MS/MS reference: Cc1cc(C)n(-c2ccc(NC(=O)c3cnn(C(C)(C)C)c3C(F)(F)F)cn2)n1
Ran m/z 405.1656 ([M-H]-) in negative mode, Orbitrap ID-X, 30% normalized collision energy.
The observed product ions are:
5-30%: [121.077 213.078 349.103 405.165]
>30%: [135.017 191.079]
